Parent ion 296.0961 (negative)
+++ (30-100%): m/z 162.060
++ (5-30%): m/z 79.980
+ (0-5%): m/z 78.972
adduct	[M-H]-
formula	C14H19NO4S
smiles	S(=O)(=O)(NCc1ccc(C(=O)O)cc1)C1(C(C)C)CC1
instrument	Bruker timsTOF Pro 2
collision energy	40 eV
ccs	197.4
